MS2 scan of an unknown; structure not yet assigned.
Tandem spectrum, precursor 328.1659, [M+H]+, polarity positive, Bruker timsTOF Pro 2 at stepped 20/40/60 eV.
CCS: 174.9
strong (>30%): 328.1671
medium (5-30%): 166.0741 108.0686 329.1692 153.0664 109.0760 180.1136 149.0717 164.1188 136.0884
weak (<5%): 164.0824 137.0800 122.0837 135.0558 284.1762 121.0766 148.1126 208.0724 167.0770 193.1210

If [M+H]+ is correct, the neutral compound is 328.1659 - 1.0073 = 327.1586 Da.
37 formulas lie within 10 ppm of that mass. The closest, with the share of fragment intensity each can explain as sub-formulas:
C18H21N3O3 +1.0 ppm, 84%
C11H18FN9O2 +5.7 ppm, 83%
C15H25N3O3S -9.3 ppm, 83%
Formula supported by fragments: C18H21N3O3, +1.0 ppm, RDBE 10.
Top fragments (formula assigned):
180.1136 C9H14N3O+, loss of C9H8O2
164.1188 C9H14N3+, loss of C9H8O3
149.0717 C8H9N2O+, loss of C10H13NO2
109.0760 C6H9N2+, loss of C12H13NO3
108.0686 C6H8N2+, loss of C12H14NO3
Record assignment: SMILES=c1ccc(CC(C(=O)O)N(CC)C(=O)c2cnc3n2CCC3)cc1; formula=C18H21N3O3
